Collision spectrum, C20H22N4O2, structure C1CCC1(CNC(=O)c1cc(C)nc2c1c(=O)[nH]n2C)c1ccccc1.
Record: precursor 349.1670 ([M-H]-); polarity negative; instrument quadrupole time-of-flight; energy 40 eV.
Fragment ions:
          mz         Int.          Ion
    106.0666            3
    147.0442           82
    161.0358            3    C8H5N2O2-
    161.0596           10
    162.0673           26     C8H8N3O-
    218.0810           20  C10H10N4O2-
    278.1057            2
    288.1004            2
    303.1243            2   C18H15N4O-
    306.1120           56  C17H14N4O2-
    321.1355          100  C18H17N4O2-
    334.1425           17  C19H18N4O2-
    349.1672           14  C20H21N4O2-
Ion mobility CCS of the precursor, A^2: 189.2
